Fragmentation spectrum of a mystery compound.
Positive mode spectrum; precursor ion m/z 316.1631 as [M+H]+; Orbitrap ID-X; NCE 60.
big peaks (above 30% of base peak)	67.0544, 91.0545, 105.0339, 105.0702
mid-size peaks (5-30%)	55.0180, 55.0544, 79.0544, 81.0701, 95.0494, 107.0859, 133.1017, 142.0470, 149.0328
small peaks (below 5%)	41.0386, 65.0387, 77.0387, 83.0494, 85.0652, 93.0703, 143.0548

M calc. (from [M+H]+): 316.1631 - 1.0073 = 315.1558 Da
formula_candidates=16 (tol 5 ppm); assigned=C15H20F3N3O; error=-0.1 ppm; rdbe=6
Fragment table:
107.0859 C8H11+, loss of C7H10F3N3O
105.0702 C8H9+, loss of C7H12F3N3O
105.0339 C7H5O+, loss of C8H16F3N3
95.0494 C6H7O+, loss of C9H14F3N3
91.0545 C7H7+, loss of C8H14F3N3O
81.0701 C6H9+, loss of C9H12F3N3O
79.0544 C6H7+, loss of C9H14F3N3O
67.0544 C5H7+, loss of C10H14F3N3O
55.0180 C3H3O+, loss of C12H18F3N3
Observed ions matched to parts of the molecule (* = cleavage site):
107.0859 *CC(*)C1CCCCC1
81.0701 *C1CCCCC1
Everything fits O=C(NCc1ncc(C(F)(F)F)[nH]1)C1CC1C1CCCCC1, a C15H20F3N3O molecule.
